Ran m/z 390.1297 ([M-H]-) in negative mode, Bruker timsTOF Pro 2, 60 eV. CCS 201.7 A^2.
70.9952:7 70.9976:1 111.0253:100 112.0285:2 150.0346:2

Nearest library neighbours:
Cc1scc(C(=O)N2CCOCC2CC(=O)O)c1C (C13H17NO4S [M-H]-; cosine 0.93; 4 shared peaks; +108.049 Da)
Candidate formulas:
C15H25ClF3NO5 (-0.9 ppm), C19H22FN3O3S (+1.0 ppm), C20H23FNO4P (+5.4 ppm), C13H27ClFN3O5S (+6.6 ppm), C18H30ClNO2S2 (-9.4 ppm); 121 CHNOPSFCl formulas within 10 ppm
Molecular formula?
C19H22FN3O3S
Can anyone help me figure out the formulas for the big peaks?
111.0253 C6H4FO-
Which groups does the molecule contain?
amide; lactam; benzene ring; thiazole; aryl fluoride
Connectivity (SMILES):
Cc1nc(COc2ccc(F)cc2)sc1C(=O)NC1CCN(C(C)C)C1=O
